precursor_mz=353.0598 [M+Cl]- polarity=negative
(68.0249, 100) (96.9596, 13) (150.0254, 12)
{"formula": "C13H14N6O2S", "fragments": "150.0254 C7H6N2S-; 68.0249 C2H2N3-", "smiles": "CCc1cc2c(NCCn3cc(C(=O)O)nn3)ncnc2s1", "instrument": "Orbitrap ID-X", "collision_energy": "NCE 60%"}
